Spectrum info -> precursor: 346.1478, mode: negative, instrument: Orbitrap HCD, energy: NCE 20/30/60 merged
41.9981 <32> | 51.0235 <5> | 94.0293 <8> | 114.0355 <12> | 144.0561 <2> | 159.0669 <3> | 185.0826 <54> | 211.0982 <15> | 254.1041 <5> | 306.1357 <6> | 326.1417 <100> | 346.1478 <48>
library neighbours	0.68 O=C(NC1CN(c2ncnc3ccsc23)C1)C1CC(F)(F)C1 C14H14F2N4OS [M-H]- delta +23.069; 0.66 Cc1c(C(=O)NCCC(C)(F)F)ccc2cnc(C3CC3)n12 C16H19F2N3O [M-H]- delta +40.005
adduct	[M-H]-
neutral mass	347.1558
formula	C17H19F2N5O
diagnostic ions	41.9981 = cyanate
groups	amide; pyridine; piperazine; pyrazole
name	2,2-difluoro-1-{4-[3-(pyridin-3-yl)-1H-pyrazol-5-yl]piperazin-1-yl}pent-4-en-1-one
smiles	C=CCC(F)(F)C(=O)N1CCN(c2cc(-c3cccnc3)[nH]n2)CC1
